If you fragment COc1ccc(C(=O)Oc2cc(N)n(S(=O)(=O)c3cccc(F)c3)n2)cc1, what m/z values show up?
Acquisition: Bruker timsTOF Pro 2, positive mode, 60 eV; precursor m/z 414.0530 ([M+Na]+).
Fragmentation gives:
m/z,I(rel)
135.044,100
107.049,14
77.039,9
92.026,5
CCS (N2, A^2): 195.7
